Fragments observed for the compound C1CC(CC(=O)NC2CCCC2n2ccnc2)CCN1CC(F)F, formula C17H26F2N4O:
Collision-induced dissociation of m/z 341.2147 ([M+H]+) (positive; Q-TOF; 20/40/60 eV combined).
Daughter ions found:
341.216:100 <C17H27F2N4O+>, 146.078:55 <C7H10F2N+>, 84.081:25 <C5H10N+>, 190.104:18 <C9H14F2NO+>, 69.045:13 <C3H5N2+>, 83.049:6 <C5H7O+>, 273.177:2 <C14H23F2N2O+>, 144.062:2 <C7H8F2N+>, 67.054:2 <C5H7+>
CCS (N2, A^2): 170.7
